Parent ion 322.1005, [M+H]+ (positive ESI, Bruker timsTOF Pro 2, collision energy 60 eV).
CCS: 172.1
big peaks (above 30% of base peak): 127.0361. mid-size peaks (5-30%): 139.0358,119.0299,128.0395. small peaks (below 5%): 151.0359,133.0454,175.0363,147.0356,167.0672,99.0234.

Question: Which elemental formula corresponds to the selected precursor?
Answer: C15H14F2N3O3+
Question: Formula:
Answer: C15H13F2N3O3
Question: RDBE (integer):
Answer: 10
Question: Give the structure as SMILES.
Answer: c1c(NC(=O)C2(c3c(F)cccc3F)CCC2)n[nH]c1C(=O)O
